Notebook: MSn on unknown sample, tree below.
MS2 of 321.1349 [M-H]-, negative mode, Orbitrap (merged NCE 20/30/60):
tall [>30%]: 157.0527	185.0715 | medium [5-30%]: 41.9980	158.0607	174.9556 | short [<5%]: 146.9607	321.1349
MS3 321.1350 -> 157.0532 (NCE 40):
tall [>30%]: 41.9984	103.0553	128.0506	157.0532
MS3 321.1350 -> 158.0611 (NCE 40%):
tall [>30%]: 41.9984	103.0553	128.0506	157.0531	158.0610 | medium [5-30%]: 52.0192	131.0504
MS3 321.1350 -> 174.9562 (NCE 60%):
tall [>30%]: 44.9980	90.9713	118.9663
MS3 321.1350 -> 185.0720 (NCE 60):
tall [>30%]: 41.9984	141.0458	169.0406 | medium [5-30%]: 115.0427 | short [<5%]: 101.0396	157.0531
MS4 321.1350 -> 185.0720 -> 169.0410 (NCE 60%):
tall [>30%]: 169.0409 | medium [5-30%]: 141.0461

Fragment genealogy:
C18H17N4O2- -(C7H8N2O)-> C11H9N2O- -(CH4)-> C10H5N2O-
formula	C18H18N4O2
smiles	O=C(Cn1cc(-c2ccccc2)ncc1=O)NCCn1cccc1
